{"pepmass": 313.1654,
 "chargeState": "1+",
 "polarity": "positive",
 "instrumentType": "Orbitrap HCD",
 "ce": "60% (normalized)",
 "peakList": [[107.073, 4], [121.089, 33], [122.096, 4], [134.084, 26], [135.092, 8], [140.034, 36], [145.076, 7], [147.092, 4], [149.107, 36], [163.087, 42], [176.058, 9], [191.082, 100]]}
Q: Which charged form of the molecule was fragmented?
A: [M+H]+
Q: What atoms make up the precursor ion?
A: C17H21N4O2+
Q: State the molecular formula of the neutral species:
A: C17H20N4O2
Q: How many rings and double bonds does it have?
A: 10
Q: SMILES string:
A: CCc1cc(N2CCN(c3ccc(C(=O)O)cn3)CC2)ccn1
